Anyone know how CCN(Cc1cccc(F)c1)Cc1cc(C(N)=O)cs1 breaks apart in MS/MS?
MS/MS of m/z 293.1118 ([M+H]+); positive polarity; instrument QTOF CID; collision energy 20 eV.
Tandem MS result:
|Peak m/z|norm. int.|
|:-:|:-:|
|113.0059|35|
|140.0170|1000|
|142.0135|51|
|152.0874|44|
|293.1122|51|
CCS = 168.5
